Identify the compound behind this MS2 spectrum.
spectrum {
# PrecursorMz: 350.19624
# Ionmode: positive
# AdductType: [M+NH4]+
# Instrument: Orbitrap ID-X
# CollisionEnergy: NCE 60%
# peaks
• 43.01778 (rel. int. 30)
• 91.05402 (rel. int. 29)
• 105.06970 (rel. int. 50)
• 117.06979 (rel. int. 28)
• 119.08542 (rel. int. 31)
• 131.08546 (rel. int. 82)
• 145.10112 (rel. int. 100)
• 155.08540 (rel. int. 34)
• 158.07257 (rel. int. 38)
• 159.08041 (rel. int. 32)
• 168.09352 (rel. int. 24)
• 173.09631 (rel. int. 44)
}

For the [M+NH4]+ case the neutral comes to 350.19624 - 18.0338 = 332.1624 Da.
Against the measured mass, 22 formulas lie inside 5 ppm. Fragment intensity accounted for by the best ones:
C19H24O5 +0.1 ppm, 100%
C10H18F2N10O -2.7 ppm, 100%
C20H20N4O -3.9 ppm, 100%
C20H25FOS +4.2 ppm, 100%
Parsimony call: C19H24O5 (+0.1 ppm, RDBE 8) beats C20H20N4O, which covers the fragments equally but needs more heteroatom kinds.
With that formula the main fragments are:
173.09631 C12H13O+, loss of C7H15NO4
159.08041 C11H11O+, loss of C8H17NO4
158.07257 C11H10O+, loss of C8H18NO4
155.08540 C12H11+, loss of C7H17NO5
145.10112 C11H13+, loss of C8H15NO5
131.08546 C10H11+, loss of C9H17NO5
105.06970 C8H9+, loss of C11H19NO5
Metabolite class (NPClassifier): Terpenoids > Sesquiterpenoids
What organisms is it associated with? Arnica montana, Arnica acaulis
Our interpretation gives Arnicolide D (C19H24O5): C=C(C)C(=O)OC1C2C(CC(C)C3C=CC(=O)C31C)OC(=O)C2C
